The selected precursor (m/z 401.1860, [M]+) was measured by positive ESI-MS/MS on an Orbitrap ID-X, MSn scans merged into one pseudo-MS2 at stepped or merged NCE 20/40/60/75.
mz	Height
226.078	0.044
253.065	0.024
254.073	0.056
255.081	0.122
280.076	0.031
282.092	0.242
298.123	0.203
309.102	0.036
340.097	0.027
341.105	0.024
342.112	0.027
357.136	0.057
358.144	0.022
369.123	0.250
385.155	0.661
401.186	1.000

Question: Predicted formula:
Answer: C25H25N2O3+
Question: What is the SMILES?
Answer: COC(=O)c1ccccc1-c1c2ccc(=[N+](C)C)cc-2oc2cc(N(C)C)ccc12
Question: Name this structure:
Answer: TMRM
